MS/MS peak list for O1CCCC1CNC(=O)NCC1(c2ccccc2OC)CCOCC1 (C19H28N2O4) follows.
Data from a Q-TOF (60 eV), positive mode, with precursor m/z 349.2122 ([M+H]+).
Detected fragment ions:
strong (>30%): 67.0548 [C5H7+] 77.0391 [C6H5+] 84.0812 [C5H10N+] 85.0653 [C5H9O+] 91.0548 [C7H7+] 102.0920 [C5H12NO+] 115.0547 [C9H7+] 121.0654 [C8H9O+] 129.0700 [C10H9+] 135.0446 144.0577 [C10H8O+] 157.0649 [C11H9O+] 158.0731 [C11H10O+] 159.0803 [C11H11O+] 172.0891 [C12H12O+]
medium (5-30%): 127.0549 [C10H7+] 128.0624 [C10H8+] 131.0500 [C9H7O+] 146.0728 [C10H10O+]
Collision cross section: 181.1
